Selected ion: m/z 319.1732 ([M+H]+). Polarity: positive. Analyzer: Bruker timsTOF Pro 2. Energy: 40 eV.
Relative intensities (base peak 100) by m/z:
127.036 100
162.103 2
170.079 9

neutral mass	318.1656
precursor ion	C17H21F2N4+
fragments	170.079 C9H10F2N+, 127.036 C7H5F2+
formula	C17H20F2N4
rdbe	9
groups	tertiary amine, benzene ring, aryl fluoride
smiles	C1CC1c1nnc(CN(C)Cc2ccc(F)c(F)c2)n1C1CC1
